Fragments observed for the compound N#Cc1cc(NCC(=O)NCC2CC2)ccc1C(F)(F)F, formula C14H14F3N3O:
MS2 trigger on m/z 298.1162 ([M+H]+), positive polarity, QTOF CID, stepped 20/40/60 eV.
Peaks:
30-100%: 179.042,199.048,152.031
5-30%: 159.036,125.021,210.103,298.117,224.064,156.056,188.063,278.110,176.062,132.025
0-5%: 204.057,230.109,72.081,244.070,208.068,253.096,102.034
